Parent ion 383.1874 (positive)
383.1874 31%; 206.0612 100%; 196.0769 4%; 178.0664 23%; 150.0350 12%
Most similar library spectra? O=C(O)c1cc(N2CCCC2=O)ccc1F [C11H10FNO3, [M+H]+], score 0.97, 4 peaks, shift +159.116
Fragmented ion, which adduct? [M+H]+
Formulas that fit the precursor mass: C21H23FN4O2 (-1.0 ppm), C16H32ClN2O4P (+3.4 ppm), C15H28ClFN4O4 (+4.7 ppm); 37 CHNOPSFCl formulas within 5 ppm
Neutral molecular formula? C21H23FN4O2
The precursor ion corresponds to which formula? C21H24FN4O2+
Which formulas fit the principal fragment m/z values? 206.0612 C11H9FNO2+, 178.0664 C10H9FNO+, 150.0350 C8H5FNO+
Functional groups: amide; lactam; benzene ring; pyridine; piperazine; aryl fluoride
Suggested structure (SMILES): Cc1ccncc1N1CCN(C(=O)c2cc(N3CCCC3=O)ccc2F)CC1
Which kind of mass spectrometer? Orbitrap ID-X
CE: merged NCE 20/45/60
